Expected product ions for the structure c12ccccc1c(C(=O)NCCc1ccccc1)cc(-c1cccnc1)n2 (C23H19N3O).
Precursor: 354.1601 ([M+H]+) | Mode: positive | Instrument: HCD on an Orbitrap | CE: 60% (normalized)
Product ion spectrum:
S (> 30 %)	206.084
M (5–30 %)	105.070 205.076 220.100 250.098 262.098
W (≤ 5 %)	354.160
